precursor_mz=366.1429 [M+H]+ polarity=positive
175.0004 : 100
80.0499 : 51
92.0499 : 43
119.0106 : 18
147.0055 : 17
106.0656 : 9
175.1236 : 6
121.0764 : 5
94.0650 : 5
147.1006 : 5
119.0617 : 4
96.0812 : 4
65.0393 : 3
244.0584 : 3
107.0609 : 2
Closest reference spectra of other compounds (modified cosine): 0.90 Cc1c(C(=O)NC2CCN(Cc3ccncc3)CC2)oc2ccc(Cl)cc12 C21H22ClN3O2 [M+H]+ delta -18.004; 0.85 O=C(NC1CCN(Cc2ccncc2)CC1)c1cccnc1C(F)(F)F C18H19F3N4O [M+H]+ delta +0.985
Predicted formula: C18H18F3N3O2
Top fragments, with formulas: 175.0004 C7H2F3O2+, 147.0055 C6H2F3O+, 119.0106 C5H2F3+, 92.0499 C6H6N+, 80.0499 C5H6N+
Which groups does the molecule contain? amide, phenol, tertiary amine, benzene ring, pyridine, piperidine, aryl fluoride
2D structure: O=C(NC1CCN(Cc2ccncc2)CC1)c1cc(F)c(F)c(O)c1F
Which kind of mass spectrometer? Bruker timsTOF Pro 2
Which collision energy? 60 eV
CCS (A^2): 184.4
